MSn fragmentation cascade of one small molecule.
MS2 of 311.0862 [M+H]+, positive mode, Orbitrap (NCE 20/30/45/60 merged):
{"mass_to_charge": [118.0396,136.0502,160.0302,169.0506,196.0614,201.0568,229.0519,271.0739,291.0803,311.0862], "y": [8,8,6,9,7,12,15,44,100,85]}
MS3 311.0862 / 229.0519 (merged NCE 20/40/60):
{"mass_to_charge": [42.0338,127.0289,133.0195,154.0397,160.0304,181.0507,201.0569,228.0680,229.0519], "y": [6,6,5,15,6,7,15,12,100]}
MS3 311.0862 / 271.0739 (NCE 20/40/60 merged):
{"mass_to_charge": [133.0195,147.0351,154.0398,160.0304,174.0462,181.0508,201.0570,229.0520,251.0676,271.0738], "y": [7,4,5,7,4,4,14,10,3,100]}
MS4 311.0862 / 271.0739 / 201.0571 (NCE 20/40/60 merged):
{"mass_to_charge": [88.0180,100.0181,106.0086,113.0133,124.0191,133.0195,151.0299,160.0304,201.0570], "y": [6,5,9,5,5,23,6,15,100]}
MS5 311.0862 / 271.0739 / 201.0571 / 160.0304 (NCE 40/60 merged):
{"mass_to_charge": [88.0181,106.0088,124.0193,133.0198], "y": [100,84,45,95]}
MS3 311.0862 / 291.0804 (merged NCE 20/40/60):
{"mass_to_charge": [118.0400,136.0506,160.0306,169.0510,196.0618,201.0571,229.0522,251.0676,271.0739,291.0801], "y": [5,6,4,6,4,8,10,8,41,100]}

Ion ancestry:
C12H10F3N6O+, minus F2H2 gives C12H8FN6O+
C12H10F3N6O+, minus FH gives C12H9F2N6O+
1. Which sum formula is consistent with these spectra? C12H9F3N6O
2. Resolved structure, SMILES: n1(C)cc(NC(=O)c2ccc3nncn3c2)c(C(F)(F)F)n1
